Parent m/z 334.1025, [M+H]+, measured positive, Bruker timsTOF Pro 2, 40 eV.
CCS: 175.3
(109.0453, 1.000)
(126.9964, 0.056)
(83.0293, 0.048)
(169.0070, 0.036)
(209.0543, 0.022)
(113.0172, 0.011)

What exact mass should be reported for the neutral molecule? 333.0947. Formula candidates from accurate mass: C16H16FN3O2S (+1.5 ppm), C9H24N3O4PS2 (+1.9 ppm), C11H11F4N7O (-2.7 ppm), C8H21ClFN7S2 (-6.1 ppm), C11H22F2NO4PS (-6.9 ppm); 69 CHNOPSFCl formulas within 10 ppm. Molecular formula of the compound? C16H16FN3O2S. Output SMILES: CC(=O)Nc1nc(C(=O)N(Cc2ccc(F)cc2)C2CC2)cs1.
